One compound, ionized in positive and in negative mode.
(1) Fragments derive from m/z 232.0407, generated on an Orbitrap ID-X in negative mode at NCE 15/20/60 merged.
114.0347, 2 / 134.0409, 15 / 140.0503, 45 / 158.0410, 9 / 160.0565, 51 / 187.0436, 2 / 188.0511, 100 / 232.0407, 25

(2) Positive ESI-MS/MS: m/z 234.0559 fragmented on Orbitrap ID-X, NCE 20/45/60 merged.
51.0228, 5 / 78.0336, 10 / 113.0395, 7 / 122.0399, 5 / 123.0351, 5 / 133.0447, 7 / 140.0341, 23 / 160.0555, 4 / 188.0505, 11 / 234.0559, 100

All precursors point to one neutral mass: 233.0480 from 232.0407 as [M-H]-; 233.0486 from 234.0559 as [M+H]+.
FORMULA: C12H8FNO3
FRAGMENTS: from the [M+H]+ precursor, 188.0505 C11H7FNO+, 160.0555 C10H7FN+, 140.0341 C6H6NO3+, 78.0336 C5H4N+
SMILES: O=C(O)c1ccc(=O)n(-c2cccc(F)c2)c1
